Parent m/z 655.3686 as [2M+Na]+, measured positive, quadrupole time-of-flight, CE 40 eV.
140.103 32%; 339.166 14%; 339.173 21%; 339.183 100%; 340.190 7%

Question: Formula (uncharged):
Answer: C17H24N4O2
Question: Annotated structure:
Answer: CCN(CC(C)(C)O)C(=O)NCc1cccc(-n2ccnc2)c1
